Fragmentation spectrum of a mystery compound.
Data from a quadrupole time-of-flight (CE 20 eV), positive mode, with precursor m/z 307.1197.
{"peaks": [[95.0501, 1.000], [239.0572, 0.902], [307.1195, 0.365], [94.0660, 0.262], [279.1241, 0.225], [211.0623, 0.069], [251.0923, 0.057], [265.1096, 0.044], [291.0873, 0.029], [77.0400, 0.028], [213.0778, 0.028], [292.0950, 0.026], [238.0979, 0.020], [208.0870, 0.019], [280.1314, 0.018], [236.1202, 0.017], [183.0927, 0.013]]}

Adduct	[M+H-CH3OH]+
Neutral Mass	338.1379
Precursor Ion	C17H15N4O2+
Fragments	279.1241 C16H15N4O+, 265.1096 C15H13N4O+, 251.0923 C14H11N4O+, 239.0572 C12H7N4O2+, 211.0623 C11H7N4O+, 95.0501 C6H7O+
Neutral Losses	CO (carbon monoxide) to 279.1241
Diagnostic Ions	77.0400 = phenyl
Formula	C18H18N4O3
Rdbe	12
Groups	methoxy; benzene ring; pyrimidine
Smiles	COC(C)(c1nc(-c2ccc(Oc3ncccn3)cc2)no1)C1CC1
